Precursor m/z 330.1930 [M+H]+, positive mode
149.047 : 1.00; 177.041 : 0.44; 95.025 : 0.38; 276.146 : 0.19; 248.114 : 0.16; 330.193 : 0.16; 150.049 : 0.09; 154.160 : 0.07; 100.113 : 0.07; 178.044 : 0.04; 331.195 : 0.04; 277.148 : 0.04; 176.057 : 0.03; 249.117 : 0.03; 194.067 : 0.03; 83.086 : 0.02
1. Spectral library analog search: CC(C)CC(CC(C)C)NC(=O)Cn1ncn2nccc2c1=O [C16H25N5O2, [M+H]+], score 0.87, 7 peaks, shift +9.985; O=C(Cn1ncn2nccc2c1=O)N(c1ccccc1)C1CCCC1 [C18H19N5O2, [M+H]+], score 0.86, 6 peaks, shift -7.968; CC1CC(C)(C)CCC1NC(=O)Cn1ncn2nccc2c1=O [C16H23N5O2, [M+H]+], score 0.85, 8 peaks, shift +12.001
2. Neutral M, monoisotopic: 329.1852
3. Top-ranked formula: C17H23N5O2
4. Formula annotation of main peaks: 276.146 C13H18N5O2+; 177.041 C7H5N4O2+; 149.047 C6H5N4O+
5. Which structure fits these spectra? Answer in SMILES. O=C(Cn1ncn2nccc2c1=O)N(CC1CC1)C1CCCCC1
6. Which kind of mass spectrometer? Bruker timsTOF Pro 2
7. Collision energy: 20/40/60 eV combined
8. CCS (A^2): 178.7
